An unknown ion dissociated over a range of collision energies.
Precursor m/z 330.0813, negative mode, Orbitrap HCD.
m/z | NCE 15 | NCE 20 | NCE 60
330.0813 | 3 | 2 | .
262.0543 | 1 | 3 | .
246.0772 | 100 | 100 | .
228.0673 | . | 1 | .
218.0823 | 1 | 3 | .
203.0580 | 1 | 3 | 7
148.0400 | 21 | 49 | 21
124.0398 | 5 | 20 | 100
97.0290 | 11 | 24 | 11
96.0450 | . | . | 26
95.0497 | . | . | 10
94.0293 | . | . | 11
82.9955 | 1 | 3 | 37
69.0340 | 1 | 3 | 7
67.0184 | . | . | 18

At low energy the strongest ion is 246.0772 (C13H12NO4-), but at high energy 124.0398 (C6H6NO2-) outgrows it.
{"adduct": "[M-H]-", "formula": "C17H17NO4S", "smiles": "c1(C(O)(CNC(=O)c2cc(C)oc2C)c2cccs2)ccoc1"}
